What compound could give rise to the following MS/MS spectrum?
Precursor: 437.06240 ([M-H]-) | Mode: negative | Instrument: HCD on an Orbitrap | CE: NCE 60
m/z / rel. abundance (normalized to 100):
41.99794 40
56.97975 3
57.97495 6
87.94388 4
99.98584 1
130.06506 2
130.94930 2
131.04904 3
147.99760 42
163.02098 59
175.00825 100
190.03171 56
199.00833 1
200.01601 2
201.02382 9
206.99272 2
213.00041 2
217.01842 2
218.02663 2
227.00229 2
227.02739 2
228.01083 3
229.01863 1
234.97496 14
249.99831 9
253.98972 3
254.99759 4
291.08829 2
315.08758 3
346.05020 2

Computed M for [M-H]-: 437.06240 + 1.0073 = 438.0697
Against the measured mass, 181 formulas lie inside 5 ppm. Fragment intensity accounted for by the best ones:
C16H19N6O3PS2 -0.2 ppm, 100%
C17H19ClN6O2S2 -0.6 ppm, 100%
C22H18N2O4S2 -2.6 ppm, 99%
Coverage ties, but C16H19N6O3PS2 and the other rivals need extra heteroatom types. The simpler C22H18N2O4S2 is right (-2.6 ppm; RDBE 15).
With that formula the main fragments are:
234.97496 C10H5NO2S2-, loss of C12H12NO2
190.03171 C10H8NOS-, loss of C12H9NO3S
163.02098 C9H7OS-, loss of C13H10N2O3S
41.99794 CNO-, loss of C21H17NO3S2; cyanate
This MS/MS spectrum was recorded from COc1ccc(C2c3sc(=O)[nH]c3SC3C(=O)N(c4ccc(C)cc4)C(=O)C32)cc1, which has the formula C22H18N2O4S2.
